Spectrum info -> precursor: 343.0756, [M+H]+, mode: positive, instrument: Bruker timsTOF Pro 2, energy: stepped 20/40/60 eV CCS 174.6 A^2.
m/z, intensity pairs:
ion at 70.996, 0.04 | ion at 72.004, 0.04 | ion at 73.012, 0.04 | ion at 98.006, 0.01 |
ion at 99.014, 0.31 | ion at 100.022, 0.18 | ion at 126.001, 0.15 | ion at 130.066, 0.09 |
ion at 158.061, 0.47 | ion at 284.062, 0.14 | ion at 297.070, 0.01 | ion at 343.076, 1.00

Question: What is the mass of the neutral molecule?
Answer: 342.0674
Question: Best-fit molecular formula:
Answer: C17H14N2O4S
Question: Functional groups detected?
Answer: carboxylic acid, amide, benzene ring, thiazole
Question: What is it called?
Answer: 2-{[4-(4-methyl-1,3-thiazole-5-amido)naphthalen-1-yl]oxy}acetic acid
Question: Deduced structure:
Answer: OC(=O)COc1ccc(NC(=O)c2scnc2C)c2ccccc12
